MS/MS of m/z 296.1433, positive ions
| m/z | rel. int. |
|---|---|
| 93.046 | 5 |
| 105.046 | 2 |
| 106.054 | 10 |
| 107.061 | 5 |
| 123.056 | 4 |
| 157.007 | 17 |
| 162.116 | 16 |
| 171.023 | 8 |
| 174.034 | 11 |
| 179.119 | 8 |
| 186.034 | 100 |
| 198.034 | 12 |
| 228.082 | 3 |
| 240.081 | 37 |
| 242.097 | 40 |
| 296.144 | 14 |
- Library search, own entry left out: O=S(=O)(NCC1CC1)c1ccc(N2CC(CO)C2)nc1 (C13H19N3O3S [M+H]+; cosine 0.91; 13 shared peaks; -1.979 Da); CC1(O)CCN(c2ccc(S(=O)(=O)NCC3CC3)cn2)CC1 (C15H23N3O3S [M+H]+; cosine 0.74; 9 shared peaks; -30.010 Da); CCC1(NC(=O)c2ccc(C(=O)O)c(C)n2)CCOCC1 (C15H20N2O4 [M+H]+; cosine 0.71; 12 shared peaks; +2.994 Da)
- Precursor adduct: [M+H]+
- Anyone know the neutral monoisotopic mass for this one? 295.1354
- Which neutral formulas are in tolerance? C14H21N3O2S (+2.0 ppm), C12H23FNO4P (+3.9 ppm), C15H22NO3P (+7.8 ppm); 22 CHNOPSFCl formulas within 10 ppm
- What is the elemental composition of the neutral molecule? C14H21N3O2S
- Write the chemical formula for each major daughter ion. 242.097 C10H16N3O2S+, 240.081 C10H14N3O2S+, 198.034 C7H8N3O2S+, 162.116 C10H14N2+, 157.007 C5H5N2O2S+, 107.061 C6H7N2+, 106.054 C6H6N2+, 93.046 C5H5N2+
- Give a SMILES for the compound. CC1CCCN1c1ccc(S(=O)(=O)NCC2CC2)cn1
- Instrument: Bruker timsTOF Pro 2
- Energy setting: 40 eV
- Collision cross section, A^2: 174.9
